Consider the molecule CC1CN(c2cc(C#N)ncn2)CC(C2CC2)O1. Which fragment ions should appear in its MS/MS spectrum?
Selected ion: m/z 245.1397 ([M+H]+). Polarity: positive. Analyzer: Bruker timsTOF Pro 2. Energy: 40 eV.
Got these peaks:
Peak m/z	Abund	annotation
67.029	0.08
79.029	0.06	C4H3N2+
80.050	0.10	C5H6N+
94.040	0.31	C4H4N3+
106.040	0.22	C5H4N3+
107.061	0.34
117.045	0.11	C7H5N2+
121.052	0.15	C5H5N4+
133.051	0.41	C6H5N4+
134.072	1.00	C7H8N3+
161.083	0.31	C8H9N4+
245.140	0.19	C13H17N4O+
CCS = 161.9
